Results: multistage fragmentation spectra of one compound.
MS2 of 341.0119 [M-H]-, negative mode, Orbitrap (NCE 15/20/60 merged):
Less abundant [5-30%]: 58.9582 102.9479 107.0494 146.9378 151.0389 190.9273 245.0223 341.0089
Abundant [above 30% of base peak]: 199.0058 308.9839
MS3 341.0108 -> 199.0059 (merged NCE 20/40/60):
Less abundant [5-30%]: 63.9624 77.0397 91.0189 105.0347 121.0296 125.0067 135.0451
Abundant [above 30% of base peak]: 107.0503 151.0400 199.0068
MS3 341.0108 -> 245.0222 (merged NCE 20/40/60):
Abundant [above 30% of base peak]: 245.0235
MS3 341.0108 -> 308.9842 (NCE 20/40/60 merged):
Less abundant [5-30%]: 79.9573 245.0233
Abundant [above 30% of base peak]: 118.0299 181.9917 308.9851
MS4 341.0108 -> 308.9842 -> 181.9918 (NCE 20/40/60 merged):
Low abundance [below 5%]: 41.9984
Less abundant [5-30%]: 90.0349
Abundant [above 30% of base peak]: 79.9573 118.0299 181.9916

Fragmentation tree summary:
C12H10ClN4O4S- -(CH4O)-> C11H6ClN4O3S- -(C4H2ClN3)-> C7H4NO3S-
Formula:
C12H11ClN4O4S
Identify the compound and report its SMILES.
COC(=O)c1ccccc1S(=O)(=O)NNc1ccc(Cl)nn1
